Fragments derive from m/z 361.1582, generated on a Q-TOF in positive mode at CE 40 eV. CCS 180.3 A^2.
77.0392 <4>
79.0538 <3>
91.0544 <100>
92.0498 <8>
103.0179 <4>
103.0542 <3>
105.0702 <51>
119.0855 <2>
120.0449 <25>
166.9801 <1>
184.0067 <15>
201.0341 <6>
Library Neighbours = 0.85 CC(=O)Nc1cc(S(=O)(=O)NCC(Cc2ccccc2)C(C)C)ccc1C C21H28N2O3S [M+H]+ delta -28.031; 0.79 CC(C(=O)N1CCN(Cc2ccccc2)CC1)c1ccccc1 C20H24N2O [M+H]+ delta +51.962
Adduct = [M+H]+
Neutral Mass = 360.1508
Candidate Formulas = C19H24N2O3S (+0.4 ppm), C14H27F2O6P (-1.1 ppm), C10H21N10O3P (-7.4 ppm); 84 CHNOPSFCl formulas within 10 ppm
Formula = C19H24N2O3S
Fragments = 184.0067 C7H6NO3S+; 120.0449 C7H6NO+; 105.0702 C8H9+; 92.0498 C6H6N+; 91.0544 C7H7+
Groups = amide; sulfonamide; benzene ring
Name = 3-[(2-benzyl-3-methylbutyl)sulfamoyl]benzamide
Smiles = CC(C)C(CNS(=O)(=O)c1cccc(C(N)=O)c1)Cc1ccccc1
